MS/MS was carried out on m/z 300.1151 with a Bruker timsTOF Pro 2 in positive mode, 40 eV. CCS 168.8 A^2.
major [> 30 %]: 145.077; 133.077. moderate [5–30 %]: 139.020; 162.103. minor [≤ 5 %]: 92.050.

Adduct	[M+H]+
Formula	C16H14FN3O2
Smiles	O=C(NCCc1nc2ccccc2[nH]1)c1c(O)cccc1F
